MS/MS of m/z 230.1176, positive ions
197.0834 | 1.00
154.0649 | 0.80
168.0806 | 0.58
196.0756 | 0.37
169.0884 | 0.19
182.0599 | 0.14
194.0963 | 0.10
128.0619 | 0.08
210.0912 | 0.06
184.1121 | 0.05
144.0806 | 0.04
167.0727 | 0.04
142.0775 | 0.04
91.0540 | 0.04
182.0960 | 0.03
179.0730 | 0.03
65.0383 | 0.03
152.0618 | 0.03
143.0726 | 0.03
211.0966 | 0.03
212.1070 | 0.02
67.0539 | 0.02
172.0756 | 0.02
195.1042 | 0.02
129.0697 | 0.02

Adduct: [M+H]+
Neutral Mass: 229.1103
Candidate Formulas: C14H15NO2 (+0.2 ppm), C6H17ClFN5O (-1.1 ppm), C9H18F3NS (-3.8 ppm), C9H16ClN5 (+3.9 ppm), C11H16FNO3 (-4.8 ppm); 7 CHNOPSFCl formulas within 5 ppm
Formula: C14H15NO2
Fragments: 197.0834 C13H11NO+, 196.0756 C13H10NO+, 194.0963 C14H12N+, 184.1121 C13H14N+, 182.0599 C12H8NO+, 169.0884 C12H11N+, 168.0806 C12H10N+, 154.0649 C11H8N+
Neutral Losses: H4O2 (two waters) to 194.0963, CH2O2 (formic acid (or H2O + CO)) to 184.1121
Rdbe: 8
Smiles: Cc1ccc(-n2c(C)ccc2C)c(C(=O)O)c1
Instrument: Orbitrap ID-X
Collision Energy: NCE 60
